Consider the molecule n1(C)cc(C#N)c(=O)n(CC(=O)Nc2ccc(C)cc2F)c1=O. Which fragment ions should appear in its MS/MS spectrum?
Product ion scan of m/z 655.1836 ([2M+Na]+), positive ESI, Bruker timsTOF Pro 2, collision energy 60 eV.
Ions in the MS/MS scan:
106.029 : 1.00; 339.087 : 0.66; 164.046 : 0.21; 78.034 : 0.12; 107.049 : 0.07; 164.032 : 0.06; 135.082 : 0.04
